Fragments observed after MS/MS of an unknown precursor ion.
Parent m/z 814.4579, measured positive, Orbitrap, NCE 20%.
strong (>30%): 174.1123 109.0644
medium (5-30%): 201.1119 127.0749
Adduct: [M+H]+
Formula: C41H67NO15
Smiles: CCC(=O)OC1CC(=O)OC(C)CC=CC=CC(O)C(C)CC(CC=O)C(OC2OC(C)C(OC3CC(C)(O)C(OC(=O)CC)C(C)O3)C(N(C)C)C2O)C1OC
Name: Midecamycin
Main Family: Streptomycetaceae
